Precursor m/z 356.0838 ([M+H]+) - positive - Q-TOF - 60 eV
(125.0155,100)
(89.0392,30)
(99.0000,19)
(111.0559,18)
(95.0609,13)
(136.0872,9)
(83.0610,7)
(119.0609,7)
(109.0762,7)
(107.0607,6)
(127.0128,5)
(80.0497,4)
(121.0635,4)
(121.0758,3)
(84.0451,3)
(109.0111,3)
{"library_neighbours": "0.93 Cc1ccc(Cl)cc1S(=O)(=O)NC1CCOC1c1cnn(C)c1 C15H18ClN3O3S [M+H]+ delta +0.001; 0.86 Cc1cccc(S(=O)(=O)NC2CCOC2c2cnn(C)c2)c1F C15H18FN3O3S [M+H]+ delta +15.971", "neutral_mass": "355.0757", "formula": "C15H18ClN3O3S", "name": "4-chloro-2-methyl-N-[(2R,3S)-2-(1-methyl-1H-pyrazol-4-yl)oxolan-3-yl]benzene-1-sulfonamide", "smiles": "Cc1cc(Cl)ccc1S(=O)(=O)NC1CCOC1c1cnn(C)c1"}
